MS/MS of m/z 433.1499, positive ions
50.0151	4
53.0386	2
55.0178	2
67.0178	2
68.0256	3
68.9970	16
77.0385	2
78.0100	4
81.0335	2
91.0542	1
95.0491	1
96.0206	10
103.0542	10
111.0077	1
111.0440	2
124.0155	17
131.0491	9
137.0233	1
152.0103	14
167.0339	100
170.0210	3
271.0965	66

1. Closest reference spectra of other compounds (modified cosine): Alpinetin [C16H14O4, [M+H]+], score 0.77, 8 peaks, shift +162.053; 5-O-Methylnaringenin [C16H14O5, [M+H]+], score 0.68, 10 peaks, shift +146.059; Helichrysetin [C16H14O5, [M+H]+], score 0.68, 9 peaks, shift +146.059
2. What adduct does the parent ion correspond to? [M+H]+
3. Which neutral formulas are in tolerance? C22H24O9 (+1.4 ppm), C12H24F3N8O2PS (-1.5 ppm), C17H25ClN4O7 (+3.3 ppm); 116 CHNOPSFCl formulas within 5 ppm
4. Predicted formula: C22H24O9
5. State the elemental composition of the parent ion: C22H25O9+
6. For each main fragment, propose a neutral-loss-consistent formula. 271.0965 C16H15O4+; 167.0339 C8H7O4+; 124.0155 C6H4O3+; 96.0206 C5H4O2+; 68.9970 C3HO2+
7. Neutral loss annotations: C6H10O5 (an anhydrohexose) to 271.0965
8. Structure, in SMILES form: COc1cc(OC2OC(CO)C(O)C(O)C2O)cc2c1C(=O)CC(c1ccccc1)O2
9. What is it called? 5-MethoxyPinocembroside
10. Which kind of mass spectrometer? Orbitrap ID-X, MSn scans merged into one pseudo-MS2
11. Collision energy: merged NCE 15/20/40/60
